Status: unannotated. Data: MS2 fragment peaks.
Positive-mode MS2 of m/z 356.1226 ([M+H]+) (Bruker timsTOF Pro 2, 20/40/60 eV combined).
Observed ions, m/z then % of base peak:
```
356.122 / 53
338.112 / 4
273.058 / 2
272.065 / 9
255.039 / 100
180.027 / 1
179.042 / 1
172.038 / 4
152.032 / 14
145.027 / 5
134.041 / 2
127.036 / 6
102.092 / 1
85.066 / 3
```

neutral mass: 355.1144
precursor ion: C16H17F3N3O3+
fragments: 338.112 C16H15F3N3O2+; 272.065 C11H9F3N3O2+; 255.039 C11H6F3N2O2+; 145.027 C7H4F3+
neutral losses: H2O (water) to 338.112
formula: C16H16F3N3O3
rdbe: 9
groups: amide; phenol; benzene ring; pyrazole; trifluoromethyl
name: 4-hydroxy-N-[(oxolan-2-yl)methyl]-1-[2-(trifluoromethyl)phenyl]-1H-pyrazole-3-carboxamide
smiles: O=C(NCC1CCCO1)c1nn(-c2ccccc2C(F)(F)F)cc1O
